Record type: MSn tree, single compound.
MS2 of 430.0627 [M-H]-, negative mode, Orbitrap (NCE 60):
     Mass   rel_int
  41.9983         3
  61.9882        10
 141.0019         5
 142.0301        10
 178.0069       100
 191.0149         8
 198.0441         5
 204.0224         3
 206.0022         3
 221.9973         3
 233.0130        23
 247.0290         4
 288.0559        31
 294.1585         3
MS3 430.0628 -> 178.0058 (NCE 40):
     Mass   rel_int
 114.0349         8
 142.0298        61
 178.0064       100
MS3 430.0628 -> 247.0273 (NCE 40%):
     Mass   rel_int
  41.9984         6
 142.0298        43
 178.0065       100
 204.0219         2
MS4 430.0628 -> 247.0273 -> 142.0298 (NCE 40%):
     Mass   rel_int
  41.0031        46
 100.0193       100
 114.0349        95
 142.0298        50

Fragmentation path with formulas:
C20H17ClN3O4S- -(C8H9NO2S)-> C12H8ClN2O2- -(C3H4ClNO)-> C9H4NO-
FORMULA: C20H18ClN3O4S
SMILES: O=C(c1cc(=O)[nH]c2ccc(Cl)cc12)N1CCN(S(=O)(=O)c2ccccc2)CC1
